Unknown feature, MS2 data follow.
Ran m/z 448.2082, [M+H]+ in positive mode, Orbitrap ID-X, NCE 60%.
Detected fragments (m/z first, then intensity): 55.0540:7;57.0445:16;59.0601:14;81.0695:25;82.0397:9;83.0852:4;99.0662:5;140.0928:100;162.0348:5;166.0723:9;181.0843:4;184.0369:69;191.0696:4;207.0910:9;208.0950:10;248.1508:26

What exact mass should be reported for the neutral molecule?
447.1994
Which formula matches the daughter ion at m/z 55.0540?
C4H7+
Elemental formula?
C21H24F3N7O
Notes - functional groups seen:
amide, aniline nitrogen, nitrile, benzene ring, trifluoromethyl
Any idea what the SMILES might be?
CNc1nc(C)nc(NC2CCCC(C(=O)NCc3ccc(C#N)cc3C(F)(F)F)C2)n1
